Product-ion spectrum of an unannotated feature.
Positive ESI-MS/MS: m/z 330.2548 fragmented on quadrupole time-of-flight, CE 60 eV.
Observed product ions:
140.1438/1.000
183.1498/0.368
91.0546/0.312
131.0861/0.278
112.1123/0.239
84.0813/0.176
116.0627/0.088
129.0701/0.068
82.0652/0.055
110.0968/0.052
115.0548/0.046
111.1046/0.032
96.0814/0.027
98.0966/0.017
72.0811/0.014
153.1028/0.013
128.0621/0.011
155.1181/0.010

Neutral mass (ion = [M+H]+): 330.2548 - 1.0073 = 329.2475 Da.
Against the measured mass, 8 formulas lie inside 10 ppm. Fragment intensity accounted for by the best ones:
C17H32FN3O2 -1.0 ppm, 72%
C20H31N3O +2.5 ppm, 100%
C18H36NO2P -2.6 ppm, 61%
C13H28FN9 +7.1 ppm, 69%
C17H35N3OS -7.8 ppm, 71%
Of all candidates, C20H31N3O explains the product ions best (+2.5 ppm, RDBE 7).
MS2 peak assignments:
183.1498 C10H19N2O+, loss of C10H13N
140.1438 C9H18N+, loss of C11H14N2O
131.0861 C10H11+, loss of C10H21N3O
116.0627 C9H8+, loss of C11H24N3O
112.1123 C7H14N+, loss of C13H18N2O
91.0546 C7H7+, loss of C13H25N3O; benzyl/tropylium
84.0813 C5H10N+, loss of C15H22N2O; tetrahydropyridinium (piperidine type)
Pieces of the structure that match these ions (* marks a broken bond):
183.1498 *C(=O)NCCC1CCN(CC)CC1
140.1438 *CCC1CCN(CC)CC1
131.0861 *C1(C)Cc2ccccc2C1
116.0627 *C1(*)Cc2ccccc2C1
It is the C20H31N3O compound drawn as CCN1CCC(CCNC(=O)NC2(C)Cc3ccccc3C2)CC1.
